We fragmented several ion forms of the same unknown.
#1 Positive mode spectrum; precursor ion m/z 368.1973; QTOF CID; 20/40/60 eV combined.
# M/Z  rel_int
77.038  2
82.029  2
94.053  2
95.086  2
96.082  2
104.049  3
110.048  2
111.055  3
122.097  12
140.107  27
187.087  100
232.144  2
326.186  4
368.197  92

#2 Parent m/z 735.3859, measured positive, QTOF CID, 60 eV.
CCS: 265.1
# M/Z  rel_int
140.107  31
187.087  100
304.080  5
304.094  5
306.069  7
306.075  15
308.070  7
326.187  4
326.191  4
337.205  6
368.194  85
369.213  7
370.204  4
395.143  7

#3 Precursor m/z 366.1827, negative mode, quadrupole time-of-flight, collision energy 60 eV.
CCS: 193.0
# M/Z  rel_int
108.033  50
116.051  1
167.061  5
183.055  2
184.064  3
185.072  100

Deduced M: 367.1900 from 368.1973 as [M+H]+, 367.1893 from 735.3859 as [2M+H]+, 367.1900 from 366.1827 as [M-H]-.
FORMULA	C21H25N3O3
FRAGMENTS	from the [M+H]+ precursor, 326.186 C19H24N3O2+, 187.087 C11H11N2O+, 140.107 C8H14NO+, 122.097 C8H12N+, 111.055 C5H7N2O+
SMILES	C1(CCC(=O)Nc2cnccc2Oc2ccccc2)CCN(C(C)=O)CC1
